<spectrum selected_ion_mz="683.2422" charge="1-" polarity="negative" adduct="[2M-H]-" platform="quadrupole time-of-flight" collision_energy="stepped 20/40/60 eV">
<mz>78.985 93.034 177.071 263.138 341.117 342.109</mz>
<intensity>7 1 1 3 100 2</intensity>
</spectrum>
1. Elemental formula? C15H22N2O5S
2. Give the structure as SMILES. CS(=O)(=O)N1CCCN(CCOc2cccc(C(=O)O)c2)CC1
3. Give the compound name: 3-[2-(4-methanesulfonyl-1,4-diazepan-1-yl)ethoxy]benzoic acid
